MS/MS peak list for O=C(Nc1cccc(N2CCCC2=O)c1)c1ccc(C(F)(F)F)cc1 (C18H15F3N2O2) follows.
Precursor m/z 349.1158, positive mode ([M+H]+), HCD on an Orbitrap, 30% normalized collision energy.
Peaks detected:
155.0303 2
173.0208 3
178.0861 2
224.0946 5
225.1022 8
309.1035 57
311.0996 2
329.1096 100
331.1053 16
349.1156 10
